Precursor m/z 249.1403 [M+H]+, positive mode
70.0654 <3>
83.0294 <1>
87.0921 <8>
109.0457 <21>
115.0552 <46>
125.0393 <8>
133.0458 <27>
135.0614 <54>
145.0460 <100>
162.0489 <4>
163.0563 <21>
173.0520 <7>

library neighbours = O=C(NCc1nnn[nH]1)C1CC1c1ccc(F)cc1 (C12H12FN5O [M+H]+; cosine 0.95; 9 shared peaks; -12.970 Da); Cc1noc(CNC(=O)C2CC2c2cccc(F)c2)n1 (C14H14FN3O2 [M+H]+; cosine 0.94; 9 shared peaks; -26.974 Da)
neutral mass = 248.1325
formula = C14H17FN2O
name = (3R)-1-[2-(3-fluorophenyl)cyclopropanecarbonyl]pyrrolidin-3-amine
smiles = c1ccc(C2CC2C(=O)N2CCC(N)C2)cc1F
instrument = Bruker timsTOF Pro 2
collision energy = 40 eV
ccs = 159.8
